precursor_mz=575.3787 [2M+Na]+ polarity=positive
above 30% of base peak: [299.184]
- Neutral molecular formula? C15H24N4O
- Peak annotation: 299.184 C15H24N4NaO+
- Instrument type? Bruker timsTOF Pro 2
- Energy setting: 20/40/60 eV combined
- CCS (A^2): 251.2
